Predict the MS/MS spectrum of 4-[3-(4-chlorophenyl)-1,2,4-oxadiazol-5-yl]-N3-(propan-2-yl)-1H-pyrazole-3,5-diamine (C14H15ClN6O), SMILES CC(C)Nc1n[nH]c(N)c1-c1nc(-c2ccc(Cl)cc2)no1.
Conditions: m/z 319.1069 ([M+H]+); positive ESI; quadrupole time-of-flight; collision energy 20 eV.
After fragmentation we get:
125.0462 | 4
149.0829 | 7
167.0932 | 36
260.0346 | 12
277.0601 | 100
319.1078 | 88
